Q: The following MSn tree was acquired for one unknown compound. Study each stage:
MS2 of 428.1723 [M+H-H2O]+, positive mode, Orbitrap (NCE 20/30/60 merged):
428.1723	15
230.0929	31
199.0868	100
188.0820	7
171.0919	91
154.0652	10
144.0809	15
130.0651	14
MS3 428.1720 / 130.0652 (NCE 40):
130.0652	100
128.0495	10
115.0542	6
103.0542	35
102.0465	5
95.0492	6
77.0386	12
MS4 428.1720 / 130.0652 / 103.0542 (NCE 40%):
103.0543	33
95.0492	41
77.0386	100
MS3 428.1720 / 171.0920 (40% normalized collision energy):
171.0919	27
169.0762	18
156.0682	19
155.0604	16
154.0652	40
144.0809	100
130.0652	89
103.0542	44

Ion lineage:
C24H22N5O3+, minus C15H14N4O3 gives C9H8N+, minus CHN gives C8H7+
C24H22N5O3+, minus C13H11N3O3 gives C11H11N2+
- What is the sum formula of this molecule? C24H23N5O4
- Structural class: Diazanaphthalenes / Benzodiazines
- Resolved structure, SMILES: c12ccccc1C(O)(CC1C(=O)NC(C)c3nc4ccccc4c(=O)n31)C1NC(C)C(=O)N21
- What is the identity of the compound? Fumiquinazoline a
- Common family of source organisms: Trichocomaceae
